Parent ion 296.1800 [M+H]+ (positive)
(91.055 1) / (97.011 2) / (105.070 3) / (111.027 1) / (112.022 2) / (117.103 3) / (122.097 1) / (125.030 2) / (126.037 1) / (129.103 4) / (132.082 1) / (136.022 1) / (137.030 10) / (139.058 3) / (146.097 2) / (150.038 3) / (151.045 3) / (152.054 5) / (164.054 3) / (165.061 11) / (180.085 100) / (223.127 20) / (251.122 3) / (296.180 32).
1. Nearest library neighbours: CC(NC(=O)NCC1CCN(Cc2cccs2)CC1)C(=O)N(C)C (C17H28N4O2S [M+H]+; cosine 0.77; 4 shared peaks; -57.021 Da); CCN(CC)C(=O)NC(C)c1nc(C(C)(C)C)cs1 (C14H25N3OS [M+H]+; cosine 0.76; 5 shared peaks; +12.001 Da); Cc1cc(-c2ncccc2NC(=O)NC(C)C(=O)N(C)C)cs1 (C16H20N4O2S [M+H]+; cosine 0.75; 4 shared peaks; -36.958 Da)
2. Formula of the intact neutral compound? C15H25N3OS
3. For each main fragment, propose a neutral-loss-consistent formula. 223.127 C12H19N2S+; 180.085 C10H14NS+; 165.061 C9H11NS+; 152.054 C8H10NS+; 137.030 C7H7NS+
4. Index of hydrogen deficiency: 5
5. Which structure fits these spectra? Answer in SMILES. CN(CC(=O)N(C)C)Cc1nc2c(s1)CC(C)(C)CC2
6. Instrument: Bruker timsTOF Pro 2
7. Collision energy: stepped 20/40/60 eV
